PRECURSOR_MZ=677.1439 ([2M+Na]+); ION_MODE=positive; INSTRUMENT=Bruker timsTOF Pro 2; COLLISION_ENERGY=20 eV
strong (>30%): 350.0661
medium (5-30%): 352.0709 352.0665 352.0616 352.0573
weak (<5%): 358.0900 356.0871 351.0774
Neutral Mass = 327.0786
Formula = C14H15ClFN3O3
